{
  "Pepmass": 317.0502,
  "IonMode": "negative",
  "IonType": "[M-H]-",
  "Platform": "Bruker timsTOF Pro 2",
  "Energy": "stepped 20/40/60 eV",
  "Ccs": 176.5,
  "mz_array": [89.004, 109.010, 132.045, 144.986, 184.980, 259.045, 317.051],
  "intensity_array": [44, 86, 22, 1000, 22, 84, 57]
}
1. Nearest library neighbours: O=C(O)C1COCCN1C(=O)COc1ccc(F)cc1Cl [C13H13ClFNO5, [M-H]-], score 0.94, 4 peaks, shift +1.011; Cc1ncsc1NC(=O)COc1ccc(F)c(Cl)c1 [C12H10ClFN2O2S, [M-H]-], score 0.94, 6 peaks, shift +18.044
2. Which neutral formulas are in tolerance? C16H12ClFN2O2 (+1.1 ppm), C16H14O5S (+4.0 ppm), C19H11ClN2O (+4.7 ppm); 75 CHNOPSFCl formulas within 10 ppm
3. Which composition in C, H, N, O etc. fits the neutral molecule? C16H12ClFN2O2
4. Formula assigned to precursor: C16H11ClFN2O2-
5. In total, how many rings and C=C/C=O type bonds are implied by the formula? 11
6. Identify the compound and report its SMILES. N#CCc1ccc(NC(=O)COc2ccc(F)cc2Cl)cc1
